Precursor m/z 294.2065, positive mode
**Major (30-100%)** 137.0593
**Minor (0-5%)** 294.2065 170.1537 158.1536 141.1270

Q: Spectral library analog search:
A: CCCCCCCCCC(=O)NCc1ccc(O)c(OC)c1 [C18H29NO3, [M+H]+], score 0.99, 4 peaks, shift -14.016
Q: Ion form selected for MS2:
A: [M+H]+
Q: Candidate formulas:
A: C17H27NO3 (+0.4 ppm), C12H28ClN5O (+3.4 ppm), C11H28N5O2P (+4.0 ppm); 6 CHNOPSFCl formulas within 5 ppm
Q: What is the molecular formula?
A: C17H27NO3
Q: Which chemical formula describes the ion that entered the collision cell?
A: C17H28NO3+
Q: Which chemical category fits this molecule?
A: Phenols / Methoxyphenols
Q: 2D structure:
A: CCCCCCCCC(=O)NCc1ccc(O)c(OC)c1
Q: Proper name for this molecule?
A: Nonivamide
Q: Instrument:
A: Orbitrap ID-X
Q: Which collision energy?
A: NCE 15
